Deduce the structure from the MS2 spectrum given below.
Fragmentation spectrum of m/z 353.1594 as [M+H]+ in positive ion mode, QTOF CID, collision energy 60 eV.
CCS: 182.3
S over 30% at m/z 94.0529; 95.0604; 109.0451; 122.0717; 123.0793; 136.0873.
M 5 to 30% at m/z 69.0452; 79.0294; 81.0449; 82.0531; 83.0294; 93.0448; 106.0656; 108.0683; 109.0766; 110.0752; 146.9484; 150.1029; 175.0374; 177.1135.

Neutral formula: C17H19F3N4O. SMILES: Cc1nccc(N2CCN(Cc3ccccc3OC(F)(F)F)CC2)n1.
